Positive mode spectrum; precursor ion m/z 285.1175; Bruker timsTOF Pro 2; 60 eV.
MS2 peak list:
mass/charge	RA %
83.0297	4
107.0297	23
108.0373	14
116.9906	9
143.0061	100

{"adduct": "[M+H]+", "candidate_formulas": "C9H15F3N4O3 (+2.1 ppm), C12H23ClFO2P (-2.1 ppm), C14H18ClFN2O (+3.7 ppm), C11H16N4O5 (-6.5 ppm), C7H15ClF2N8 (+9.1 ppm); 27 CHNOPSFCl formulas within 10 ppm", "formula": "C14H18ClFN2O", "fragments": "143.0061 C7H5ClF+, 108.0373 C7H5F+, 107.0297 C7H4F+", "smiles": "NC(=O)CC1CCCN(Cc2ccc(Cl)cc2F)C1"}
